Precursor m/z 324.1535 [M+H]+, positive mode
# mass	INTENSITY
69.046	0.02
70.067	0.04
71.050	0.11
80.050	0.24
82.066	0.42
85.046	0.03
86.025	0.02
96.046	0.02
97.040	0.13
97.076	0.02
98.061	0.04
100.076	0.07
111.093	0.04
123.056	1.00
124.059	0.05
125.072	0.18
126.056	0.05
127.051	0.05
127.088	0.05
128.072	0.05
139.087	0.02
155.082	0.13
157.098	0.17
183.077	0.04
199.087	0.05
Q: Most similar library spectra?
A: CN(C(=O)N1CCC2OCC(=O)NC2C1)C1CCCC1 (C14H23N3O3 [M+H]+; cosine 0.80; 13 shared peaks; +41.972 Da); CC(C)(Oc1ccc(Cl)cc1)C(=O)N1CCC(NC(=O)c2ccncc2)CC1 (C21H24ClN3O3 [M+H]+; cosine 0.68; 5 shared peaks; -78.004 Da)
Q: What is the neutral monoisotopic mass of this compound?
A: 323.1457
Q: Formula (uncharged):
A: C13H20F3N3O3
Q: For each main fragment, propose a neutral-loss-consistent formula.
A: 157.098 C7H13N2O2+, 128.072 C6H10NO2+, 127.088 C6H11N2O+, 111.093 C6H11N2+, 100.076 C5H10NO+, 97.040 C4H5N2O+, 82.066 C5H8N+, 71.050 C4H7O+
Q: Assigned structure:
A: CC(C)C(NC(=O)N1CCC2OCC(=O)NC2C1)C(F)(F)F
Q: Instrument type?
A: Bruker timsTOF Pro 2
Q: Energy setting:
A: 40 eV
Q: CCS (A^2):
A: 166.9
